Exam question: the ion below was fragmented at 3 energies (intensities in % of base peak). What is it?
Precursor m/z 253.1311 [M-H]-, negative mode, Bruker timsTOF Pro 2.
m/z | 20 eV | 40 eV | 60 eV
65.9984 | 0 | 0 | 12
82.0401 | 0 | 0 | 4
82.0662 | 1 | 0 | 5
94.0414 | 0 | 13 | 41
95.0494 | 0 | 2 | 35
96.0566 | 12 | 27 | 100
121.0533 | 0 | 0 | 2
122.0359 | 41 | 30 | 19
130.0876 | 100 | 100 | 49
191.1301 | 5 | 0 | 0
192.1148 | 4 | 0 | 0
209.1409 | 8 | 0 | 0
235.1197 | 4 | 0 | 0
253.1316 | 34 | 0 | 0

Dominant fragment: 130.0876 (C6H12NO2-) at low energy, 96.0566 (C4H6N3-) at high energy.
Interpreted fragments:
130.0876 C6H12NO2-, 122.0359 C5H4N3O-, 96.0566 C4H6N3-, 95.0494 C6H7O-, 94.0414 C4H4N3-, 65.9984 C3NO-
Give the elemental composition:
C11H18N4O3
Give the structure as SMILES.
Cc1n[nH]c(CC(=O)NC(CC(C)C)C(=O)O)n1
